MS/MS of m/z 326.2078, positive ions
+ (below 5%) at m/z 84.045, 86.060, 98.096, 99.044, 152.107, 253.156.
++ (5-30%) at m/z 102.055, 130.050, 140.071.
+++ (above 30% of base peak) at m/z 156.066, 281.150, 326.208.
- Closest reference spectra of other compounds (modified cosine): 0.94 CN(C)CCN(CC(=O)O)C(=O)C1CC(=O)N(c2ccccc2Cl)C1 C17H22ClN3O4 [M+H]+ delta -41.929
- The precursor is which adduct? [M+H]+
- Proposed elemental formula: C16H27N3O4
- Label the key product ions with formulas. 281.150 C14H21N2O4+; 156.066 C7H10NO3+; 102.055 C4H8NO2+
- Mass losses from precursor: C2H7N (dimethylamine or ethylamine) to 281.150
- Translate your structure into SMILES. CN(C)CCN(CC(=O)O)C(=O)C1CC(=O)N(C2CCCC2)C1
- Which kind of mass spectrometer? Bruker timsTOF Pro 2
- CE: stepped 20/40/60 eV
- Collision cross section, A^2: 177.5
